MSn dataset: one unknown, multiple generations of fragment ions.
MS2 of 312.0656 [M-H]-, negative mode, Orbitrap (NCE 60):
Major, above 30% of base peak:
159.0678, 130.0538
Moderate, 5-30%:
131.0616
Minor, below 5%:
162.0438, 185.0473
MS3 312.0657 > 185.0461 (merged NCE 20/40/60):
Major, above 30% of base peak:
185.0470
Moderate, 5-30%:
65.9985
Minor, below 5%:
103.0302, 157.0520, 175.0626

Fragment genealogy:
C15H11ClN5O- -(C6H6ClN)-> C9H5N4O-
Formula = C15H12ClN5O
Smiles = O=C(Cc1nc(-c2ccccn2)n[nH]1)Nc1ccc(Cl)cc1
